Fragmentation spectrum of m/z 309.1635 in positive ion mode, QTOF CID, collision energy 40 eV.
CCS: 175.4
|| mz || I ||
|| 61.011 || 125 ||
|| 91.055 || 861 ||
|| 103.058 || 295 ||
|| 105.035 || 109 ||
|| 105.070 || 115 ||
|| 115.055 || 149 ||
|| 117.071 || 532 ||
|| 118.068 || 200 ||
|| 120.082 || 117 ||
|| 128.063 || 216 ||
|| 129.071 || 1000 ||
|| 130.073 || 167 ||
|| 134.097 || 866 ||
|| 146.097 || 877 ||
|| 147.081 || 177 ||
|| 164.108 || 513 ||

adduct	[M+H]+
formula	C16H24N2O2S
fragments	146.097 C10H12N+; 134.097 C9H12N+; 129.071 C10H9+; 117.071 C9H9+; 91.055 C7H7+
diagnostic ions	91.055 = benzyl/tropylium
rdbe	6
smiles	CCC(CSC)NC(=O)NC1CCOC1c1ccccc1
